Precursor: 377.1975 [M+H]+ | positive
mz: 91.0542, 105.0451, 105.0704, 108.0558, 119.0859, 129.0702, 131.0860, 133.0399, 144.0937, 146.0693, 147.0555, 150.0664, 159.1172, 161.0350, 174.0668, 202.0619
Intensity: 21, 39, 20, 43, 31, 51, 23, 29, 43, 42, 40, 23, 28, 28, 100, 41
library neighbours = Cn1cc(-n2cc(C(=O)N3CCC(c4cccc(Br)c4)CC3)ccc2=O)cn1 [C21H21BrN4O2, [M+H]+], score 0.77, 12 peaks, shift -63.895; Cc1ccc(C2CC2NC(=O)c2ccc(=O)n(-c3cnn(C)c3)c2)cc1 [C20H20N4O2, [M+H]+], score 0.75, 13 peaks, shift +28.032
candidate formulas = C22H24N4O2 (+0.8 ppm), C17H27F3N4S (-1.7 ppm), C17H32F4S2 (+5.5 ppm); 70 CHNOPSFCl formulas within 10 ppm
formula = C22H24N4O2
diagnostic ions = 91.0542 = benzyl/tropylium
smiles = Cc1ccc(C2CCN(C(=O)c3ccc(=O)n(-c4cnn(C)c4)c3)C2)c(C)c1
instrument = Bruker timsTOF Pro 2
collision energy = 60 eV
ccs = 196.0
